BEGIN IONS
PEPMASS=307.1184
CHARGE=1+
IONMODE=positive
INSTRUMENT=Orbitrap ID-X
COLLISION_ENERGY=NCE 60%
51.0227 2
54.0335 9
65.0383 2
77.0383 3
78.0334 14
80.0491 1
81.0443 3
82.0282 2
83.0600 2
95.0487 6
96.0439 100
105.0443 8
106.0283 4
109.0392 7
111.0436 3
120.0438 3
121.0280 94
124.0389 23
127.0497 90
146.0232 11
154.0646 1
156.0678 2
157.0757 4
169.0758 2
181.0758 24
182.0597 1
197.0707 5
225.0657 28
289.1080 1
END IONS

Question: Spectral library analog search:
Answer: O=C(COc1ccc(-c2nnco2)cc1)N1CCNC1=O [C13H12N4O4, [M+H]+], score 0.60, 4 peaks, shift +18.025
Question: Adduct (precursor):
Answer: [M+H]+
Question: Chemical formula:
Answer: C17H14N4O2
Question: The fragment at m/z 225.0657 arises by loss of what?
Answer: C4H6N2
Question: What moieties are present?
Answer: amide, ketone, benzene ring, pyridine, imidazole
Question: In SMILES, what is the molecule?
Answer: Cn1ccnc1C(=O)c1ccc(NC(=O)c2ccccn2)cc1
Question: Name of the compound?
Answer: N-{4-[(1-methyl-1H-imidazol-2-yl)carbonyl]phenyl}pyridine-2-carboxamide
